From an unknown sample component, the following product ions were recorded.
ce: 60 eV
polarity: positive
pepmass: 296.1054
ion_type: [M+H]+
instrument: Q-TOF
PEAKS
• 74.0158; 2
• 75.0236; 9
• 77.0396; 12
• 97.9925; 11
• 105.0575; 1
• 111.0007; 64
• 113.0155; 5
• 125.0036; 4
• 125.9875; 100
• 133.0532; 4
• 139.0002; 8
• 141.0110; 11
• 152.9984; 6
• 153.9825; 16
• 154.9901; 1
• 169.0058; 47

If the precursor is [M+H]+, then M = 296.1054 - 1.0073 = 295.0981 Da.
35 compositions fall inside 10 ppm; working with C15H18ClNO3 (+2.0 ppm; RDBE 7).
Product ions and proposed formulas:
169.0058 C8H6ClO2+, loss of C7H13NO
153.9825 C7H3ClO2+, loss of C8H16NO
141.0110 C7H6ClO+, loss of C8H13NO2
125.9875 C6H3ClO+, loss of C9H16NO2
113.0155 C6H6Cl+, loss of C9H13NO3
111.0007 C6H4Cl+, loss of C9H15NO3
97.9925 C5H3Cl+, loss of C10H16NO3
77.0396 C6H5+, loss of C9H14ClNO3; phenyl
75.0236 C6H3+, loss of C9H16ClNO3
Here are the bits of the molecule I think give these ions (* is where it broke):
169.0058 *C(=O)c1ccc(Cl)cc1OC
153.9825 *Oc1cc(Cl)ccc1C(*)=O
141.0110 *c1ccc(Cl)cc1OC
125.9875 *Oc1cc(Cl)ccc1*
In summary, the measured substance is COc1cc(Cl)ccc1C(=O)N1CCOCC1C1CC1, of composition C15H18ClNO3.
